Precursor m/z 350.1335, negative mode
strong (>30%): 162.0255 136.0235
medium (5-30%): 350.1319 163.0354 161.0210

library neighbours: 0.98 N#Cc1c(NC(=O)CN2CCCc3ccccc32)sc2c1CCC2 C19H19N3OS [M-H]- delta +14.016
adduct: [M-H]-
neutral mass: 351.1405
candidate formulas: C12H23ClFN7S (-0.1 ppm), C20H21N3OS (+0.7 ppm), C18H26NO2PS (-4.0 ppm), C19H26ClNOS (-4.5 ppm); 63 CHNOPSFCl formulas within 10 ppm
formula: C20H21N3OS
fragments: 163.0354 C8H7N2S-, 161.0210 C8H5N2S-, 136.0235 C7H6NS-
smiles: Cc1ccc2c(c1)CCCN2CC(=O)Nc1sc2c(c1C#N)CCC2
instrument: Bruker timsTOF Pro 2
collision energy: 40 eV
ccs: 192.0
